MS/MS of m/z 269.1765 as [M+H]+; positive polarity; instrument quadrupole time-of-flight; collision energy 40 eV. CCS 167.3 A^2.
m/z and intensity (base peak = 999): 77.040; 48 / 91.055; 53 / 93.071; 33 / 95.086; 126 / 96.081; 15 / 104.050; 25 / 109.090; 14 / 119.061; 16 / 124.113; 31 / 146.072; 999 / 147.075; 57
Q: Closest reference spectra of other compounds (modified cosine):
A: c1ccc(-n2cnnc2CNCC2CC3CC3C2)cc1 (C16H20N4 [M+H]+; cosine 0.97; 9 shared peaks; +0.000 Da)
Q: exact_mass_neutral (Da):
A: 268.1688
Q: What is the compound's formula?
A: C16H20N4
Q: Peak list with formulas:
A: 146.072 C8H8N3+, 95.086 C7H11+, 91.055 C7H7+
Q: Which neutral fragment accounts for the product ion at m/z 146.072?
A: C8H13N
Q: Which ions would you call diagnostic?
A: 77.040 = phenyl
Q: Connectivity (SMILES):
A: c1ccc(-n2cnnc2CNC2CCC23CCC3)cc1
